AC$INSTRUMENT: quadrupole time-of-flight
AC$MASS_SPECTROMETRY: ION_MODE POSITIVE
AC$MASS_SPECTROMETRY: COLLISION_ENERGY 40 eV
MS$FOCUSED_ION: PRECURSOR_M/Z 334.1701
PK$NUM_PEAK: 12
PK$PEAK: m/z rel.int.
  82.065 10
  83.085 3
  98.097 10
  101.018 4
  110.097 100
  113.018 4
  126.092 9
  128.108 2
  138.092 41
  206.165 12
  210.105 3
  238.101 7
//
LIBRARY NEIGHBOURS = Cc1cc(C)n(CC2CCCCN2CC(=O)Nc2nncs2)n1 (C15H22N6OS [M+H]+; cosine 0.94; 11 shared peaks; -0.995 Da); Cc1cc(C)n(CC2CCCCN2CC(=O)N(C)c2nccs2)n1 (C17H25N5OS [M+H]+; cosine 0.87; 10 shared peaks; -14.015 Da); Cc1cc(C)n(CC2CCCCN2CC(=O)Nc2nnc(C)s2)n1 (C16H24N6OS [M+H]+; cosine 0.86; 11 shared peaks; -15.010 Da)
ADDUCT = [M+H]+
CANDIDATE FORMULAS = C17H29Cl2NO (+0.6 ppm), C16H23N5OS (+1.5 ppm), C15H27NO5S (+5.5 ppm), C17H24N3O2P (+6.6 ppm), C16H28FNOS2 (+9.6 ppm); 33 CHNOPSFCl formulas within 10 ppm
FORMULA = C16H23N5OS
FRAGMENTS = 206.165 C12H20N3+, 138.092 C8H12NO+, 110.097 C7H12N+
SMILES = Cc1cc(C)n(CC2CCCCN2CC(=O)Nc2nccs2)n1
